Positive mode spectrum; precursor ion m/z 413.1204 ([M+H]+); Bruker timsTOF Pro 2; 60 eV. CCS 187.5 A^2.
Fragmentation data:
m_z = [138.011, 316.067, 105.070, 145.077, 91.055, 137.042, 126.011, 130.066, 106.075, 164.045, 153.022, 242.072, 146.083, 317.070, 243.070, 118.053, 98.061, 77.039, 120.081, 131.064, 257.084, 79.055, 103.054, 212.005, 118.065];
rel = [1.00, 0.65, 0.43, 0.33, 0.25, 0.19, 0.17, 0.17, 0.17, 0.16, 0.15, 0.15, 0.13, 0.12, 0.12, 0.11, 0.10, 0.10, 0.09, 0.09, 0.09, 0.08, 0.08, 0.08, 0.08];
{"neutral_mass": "412.1125", "fragments": "316.067 C16H15ClN3S+; 243.070 C12H11N4S+; 105.070 C8H9+; 98.061 C5H8NO+; 91.055 C7H7+", "diagnostic_ions": "77.039 = phenyl", "formula": "C21H21ClN4OS", "groups": "lactam; thioether; benzene ring; aryl chloride", "smiles": "c1ccc(-c2nnc(SCC3CCC(=O)N3)n2-c2cc(C)ccc2C)c(Cl)c1"}
